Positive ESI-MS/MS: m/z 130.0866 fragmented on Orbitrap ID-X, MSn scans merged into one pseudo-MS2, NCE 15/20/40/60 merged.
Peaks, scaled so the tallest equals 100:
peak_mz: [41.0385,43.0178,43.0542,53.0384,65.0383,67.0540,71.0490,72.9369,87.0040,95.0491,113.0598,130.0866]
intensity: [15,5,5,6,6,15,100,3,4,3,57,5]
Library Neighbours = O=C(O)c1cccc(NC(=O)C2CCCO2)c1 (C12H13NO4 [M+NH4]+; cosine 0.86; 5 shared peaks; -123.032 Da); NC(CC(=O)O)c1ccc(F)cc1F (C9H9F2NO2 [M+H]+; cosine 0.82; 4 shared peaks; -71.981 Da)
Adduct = [M+H]+
Neutral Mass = 129.0790
Formula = C6H11NO2
Fragments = 113.0598 C6H9O2+, 71.0490 C4H7O+, 41.0385 C3H5+
Class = Carboxylic acids and derivatives / Amino acids, peptides, and analogues
Smiles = C=CC(N)CCC(=O)O
Name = vigabatrin
